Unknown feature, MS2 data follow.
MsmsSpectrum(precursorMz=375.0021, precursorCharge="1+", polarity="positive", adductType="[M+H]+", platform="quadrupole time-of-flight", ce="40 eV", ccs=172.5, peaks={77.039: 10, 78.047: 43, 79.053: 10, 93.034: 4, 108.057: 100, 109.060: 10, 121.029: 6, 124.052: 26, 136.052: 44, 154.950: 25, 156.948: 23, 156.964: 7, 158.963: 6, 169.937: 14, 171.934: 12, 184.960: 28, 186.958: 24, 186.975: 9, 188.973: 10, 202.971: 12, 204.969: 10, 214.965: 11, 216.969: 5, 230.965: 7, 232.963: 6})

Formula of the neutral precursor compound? C13H15BrN2O4S
Identify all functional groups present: methoxy, benzene ring, imidazole, aryl bromide
What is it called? 1-(4-bromo-2,5-dimethoxybenzenesulfonyl)-2-ethyl-1H-imidazole
Annotation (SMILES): CCc1nccn1S(=O)(=O)c1cc(OC)c(Br)cc1OC
